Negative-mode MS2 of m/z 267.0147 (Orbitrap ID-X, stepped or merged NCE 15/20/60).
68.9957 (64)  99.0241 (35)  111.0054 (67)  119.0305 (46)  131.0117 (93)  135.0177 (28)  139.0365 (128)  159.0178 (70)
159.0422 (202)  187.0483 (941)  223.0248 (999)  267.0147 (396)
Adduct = [M-H]-
Neutral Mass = 268.0226
Candidate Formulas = C6H13N4O2PS2 (+0.8 ppm), C7H5ClN8O2 (-1.6 ppm), C9H8ClF3N2O2 (-2.5 ppm), C10H6F2N4OS (-4.0 ppm); 20 CHNOPSFCl formulas within 5 ppm
Formula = C9H8ClF3N2O2
Neutral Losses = CO2 (carbon dioxide) to 223.0248
Groups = carboxylic acid, pyrazole, trifluoromethyl, aryl chloride
Smiles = O=C(O)Cn1nc(C(F)(F)F)c(Cl)c1C1CC1
